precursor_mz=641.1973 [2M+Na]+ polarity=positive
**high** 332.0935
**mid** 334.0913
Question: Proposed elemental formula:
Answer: C15H19NO4S
Question: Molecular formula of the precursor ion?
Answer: C30H38N2NaO8S2+
Question: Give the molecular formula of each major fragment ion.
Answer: 332.0935 C15H19NNaO4S+
Question: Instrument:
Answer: Bruker timsTOF Pro 2
Question: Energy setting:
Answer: 20 eV
Question: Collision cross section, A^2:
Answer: 247.4
